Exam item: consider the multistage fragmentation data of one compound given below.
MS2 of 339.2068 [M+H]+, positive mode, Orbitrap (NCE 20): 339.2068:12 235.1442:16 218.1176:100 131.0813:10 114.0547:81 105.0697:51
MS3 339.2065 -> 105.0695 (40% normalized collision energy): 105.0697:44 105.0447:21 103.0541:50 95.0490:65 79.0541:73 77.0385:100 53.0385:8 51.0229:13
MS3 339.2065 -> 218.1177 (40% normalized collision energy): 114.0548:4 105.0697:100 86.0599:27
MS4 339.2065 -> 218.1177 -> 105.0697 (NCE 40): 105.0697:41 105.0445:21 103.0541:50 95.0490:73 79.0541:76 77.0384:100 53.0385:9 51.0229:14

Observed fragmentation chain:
C21H27N2O2+ -(C13H18N2O2)-> C8H9+
C21H27N2O2+ -(C8H11N)-> C13H16NO2+ -(C5H7NO2)-> C8H9+
Molecular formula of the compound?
C21H26N2O2
Suggested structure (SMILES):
CC(NC(=O)CCCC(=O)NC(C)c1ccccc1)c1ccccc1
